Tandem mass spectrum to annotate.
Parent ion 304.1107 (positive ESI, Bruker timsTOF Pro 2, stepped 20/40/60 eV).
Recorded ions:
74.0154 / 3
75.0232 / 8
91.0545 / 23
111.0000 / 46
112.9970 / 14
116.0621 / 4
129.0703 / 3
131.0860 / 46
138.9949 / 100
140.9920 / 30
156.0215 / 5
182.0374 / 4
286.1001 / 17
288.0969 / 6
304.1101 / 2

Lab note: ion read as [M+H]+, so M = 304.1107 - 1.0073 = 303.1034 Da.
Accurate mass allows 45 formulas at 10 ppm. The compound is C17H18ClNO2 (+2.7 ppm, 9 rings plus double bonds).
Explained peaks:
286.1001 C17H17ClNO+, loss of water (H2O)
182.0374 C9H9ClNO+, loss of C8H10O
156.0215 C7H7ClNO+, loss of C10H12O
138.9949 C7H4ClO+, loss of C10H15NO
131.0860 C10H11+, loss of C7H8ClNO2
116.0621 C9H8+, loss of C8H11ClNO2
111.0000 C6H4Cl+, loss of C11H15NO2
91.0545 C7H7+, loss of C10H12ClNO2; benzyl/tropylium
75.0232 C6H3+, loss of C11H16ClNO2
Pieces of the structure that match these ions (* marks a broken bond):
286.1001 *C(Cc1ccccc1)C(C)NC(=O)c1ccccc1Cl
182.0374 *C(C)NC(=O)c1ccccc1Cl
156.0215 *NC(=O)c1ccccc1Cl
138.9949 *C(=O)c1ccccc1Cl
So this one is 2-chloro-N-(3-hydroxy-4-phenylbutan-2-yl)benzamide, C17H18ClNO2, with SMILES CC(NC(=O)c1ccccc1Cl)C(O)Cc1ccccc1.
The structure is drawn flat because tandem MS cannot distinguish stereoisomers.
